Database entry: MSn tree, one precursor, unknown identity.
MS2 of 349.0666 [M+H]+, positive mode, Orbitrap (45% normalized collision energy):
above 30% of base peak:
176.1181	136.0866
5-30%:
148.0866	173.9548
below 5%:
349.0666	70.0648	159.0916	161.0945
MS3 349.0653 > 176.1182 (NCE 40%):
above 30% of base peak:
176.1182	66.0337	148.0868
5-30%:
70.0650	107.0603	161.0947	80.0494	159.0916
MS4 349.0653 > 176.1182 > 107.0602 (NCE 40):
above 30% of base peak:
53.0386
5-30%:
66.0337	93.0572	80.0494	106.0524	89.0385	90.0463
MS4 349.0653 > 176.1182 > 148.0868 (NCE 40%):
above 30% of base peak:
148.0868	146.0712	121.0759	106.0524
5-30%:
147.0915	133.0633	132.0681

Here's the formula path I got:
C15H18BrN4O+ -(C5H4BrNO)-> C10H14N3+ -(C4H7N)-> C6H7N2+
C15H18BrN4O+ -(C5H4BrNO)-> C10H14N3+ -(C2H4)-> C8H10N3+
Q: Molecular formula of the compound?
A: C15H17BrN4O
Q: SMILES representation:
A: N1(c2ncnc(C)c2C)CCC(Oc2ccncc2Br)C1
